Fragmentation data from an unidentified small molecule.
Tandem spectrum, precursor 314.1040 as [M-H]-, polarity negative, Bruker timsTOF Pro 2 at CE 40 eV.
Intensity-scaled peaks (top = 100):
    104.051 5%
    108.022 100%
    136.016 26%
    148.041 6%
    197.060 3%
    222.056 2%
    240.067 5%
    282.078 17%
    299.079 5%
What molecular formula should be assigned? C17H17NO5. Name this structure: methyl 4-{[(2-hydroxy-3-methoxyphenyl)formamido]methyl}benzoate. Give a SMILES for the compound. COC(=O)c1ccc(CNC(=O)c2cccc(OC)c2O)cc1.
